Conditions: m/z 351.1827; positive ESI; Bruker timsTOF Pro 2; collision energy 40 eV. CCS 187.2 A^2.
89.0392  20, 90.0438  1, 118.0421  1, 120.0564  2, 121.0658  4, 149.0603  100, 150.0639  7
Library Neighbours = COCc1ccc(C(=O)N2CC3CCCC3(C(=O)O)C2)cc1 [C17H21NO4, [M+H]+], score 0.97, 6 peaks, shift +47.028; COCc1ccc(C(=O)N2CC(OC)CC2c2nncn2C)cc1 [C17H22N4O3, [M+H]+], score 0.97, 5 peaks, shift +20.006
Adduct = [M+H]+
Neutral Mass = 350.1743
Candidate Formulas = C18H27N2O3P (-1.4 ppm), C16H30O6S (-2.5 ppm), C20H22N4O2 (+3.3 ppm), C12H27ClN8S (-3.9 ppm), C10H26N10S2 (-8.3 ppm); 43 CHNOPSFCl formulas within 10 ppm
Formula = C20H22N4O2
Groups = amide; methoxy; benzene ring; pyridine; piperidine
Name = 1-[4-(methoxymethyl)benzoyl]-4-{[1,2,4]triazolo[4,3-a]pyridin-3-yl}piperidine
Smiles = C1CN(C(=O)c2ccc(COC)cc2)CCC1c1nnc2ccccn12
